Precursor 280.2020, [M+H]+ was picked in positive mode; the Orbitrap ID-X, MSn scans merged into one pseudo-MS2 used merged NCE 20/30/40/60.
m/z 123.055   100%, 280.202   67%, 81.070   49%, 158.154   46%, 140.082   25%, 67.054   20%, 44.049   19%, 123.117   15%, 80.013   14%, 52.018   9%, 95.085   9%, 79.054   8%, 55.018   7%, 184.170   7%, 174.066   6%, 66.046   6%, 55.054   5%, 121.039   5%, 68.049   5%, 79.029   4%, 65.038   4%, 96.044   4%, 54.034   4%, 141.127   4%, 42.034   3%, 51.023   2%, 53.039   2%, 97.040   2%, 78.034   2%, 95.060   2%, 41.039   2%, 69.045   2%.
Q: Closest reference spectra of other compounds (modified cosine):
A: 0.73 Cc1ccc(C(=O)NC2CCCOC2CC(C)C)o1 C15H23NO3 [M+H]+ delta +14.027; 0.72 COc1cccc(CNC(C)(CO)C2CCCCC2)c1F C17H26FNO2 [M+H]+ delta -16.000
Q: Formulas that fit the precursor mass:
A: C15H25N3O2 (+0.2 ppm), C8H25N9S (-2.3 ppm), C10H26ClN7 (+3.2 ppm); 4 CHNOPSFCl formulas within 5 ppm
Q: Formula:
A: C15H25N3O2
Q: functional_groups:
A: alcohol; secondary amine
Q: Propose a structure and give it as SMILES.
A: CC(NC(CCO)C1CCCCC1)c1ccc(=O)[nH]n1
